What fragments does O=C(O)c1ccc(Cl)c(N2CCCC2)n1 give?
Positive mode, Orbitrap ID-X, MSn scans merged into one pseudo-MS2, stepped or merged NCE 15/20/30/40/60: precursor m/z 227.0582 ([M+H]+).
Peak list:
#m/e Intensity
76.0181 40
78.0338 30
91.0542 85
111.9948 30
114.0105 39
117.0572 55
118.0526 34
118.0651 132
119.0729 71
126.0105 28
128.0494 78
139.0058 32
140.0136 32
145.0760 172
146.0838 48
154.0417 116
164.0261 80
181.0527 925
209.0479 30
227.0582 999
